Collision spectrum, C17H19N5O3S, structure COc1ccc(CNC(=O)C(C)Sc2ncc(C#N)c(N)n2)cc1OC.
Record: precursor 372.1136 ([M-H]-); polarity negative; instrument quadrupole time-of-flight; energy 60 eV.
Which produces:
90.010 192
92.026 999
117.021 489
132.032 311
136.040 110
161.036 512
164.017 120
175.051 95
212.046 207
253.061 287
254.068 406
268.084 129
CCS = 182.3
